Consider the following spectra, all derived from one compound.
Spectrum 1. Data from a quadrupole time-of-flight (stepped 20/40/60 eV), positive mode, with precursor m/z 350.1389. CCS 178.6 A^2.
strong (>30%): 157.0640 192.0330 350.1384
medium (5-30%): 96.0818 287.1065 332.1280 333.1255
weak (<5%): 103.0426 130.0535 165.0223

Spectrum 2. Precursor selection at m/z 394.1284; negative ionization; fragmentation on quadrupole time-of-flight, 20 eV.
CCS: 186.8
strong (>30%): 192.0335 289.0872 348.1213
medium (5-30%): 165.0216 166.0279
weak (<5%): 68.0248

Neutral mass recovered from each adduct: 349.1316 from 350.1389 as [M+H]+; 349.1302 from 394.1284 as [M+HCOO]-.
Q: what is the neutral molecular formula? C16H20ClN5O2. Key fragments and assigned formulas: from the [M+H]+ precursor, 332.1280 C16H19ClN5O+; 287.1065 C15H16ClN4+; 192.0330 C9H7ClN3+; 103.0426 C7H5N+; 96.0818 C6H10N+. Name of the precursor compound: 2-(1-{[4-chloro-2-(1H-1,2,4-triazol-1-yl)phenyl]methyl}-3-hydroxypiperidin-3-yl)acetamide. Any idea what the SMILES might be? OC1(CC(N)=O)CCCN(Cc2ccc(Cl)cc2-n2cncn2)C1.
